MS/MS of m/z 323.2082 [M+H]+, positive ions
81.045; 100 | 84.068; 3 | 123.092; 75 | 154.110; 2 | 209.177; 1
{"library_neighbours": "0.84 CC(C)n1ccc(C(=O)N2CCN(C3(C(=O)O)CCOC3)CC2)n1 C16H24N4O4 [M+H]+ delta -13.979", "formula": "C16H26N4O3", "fragments": "123.092 C7H11N2+; 84.068 C4H8N2+; 81.045 C4H5N2+", "rdbe": "6", "smiles": "CC(C)n1ccc(CN2CCN(C3(C(=O)O)CCOC3)CC2)n1", "name": "3-(4-{[1-(propan-2-yl)-1H-pyrazol-3-yl]methyl}piperazin-1-yl)oxolane-3-carboxylic acid", "instrument": "Bruker timsTOF Pro 2", "collision_energy": "40 eV", "ccs": "179.6"}
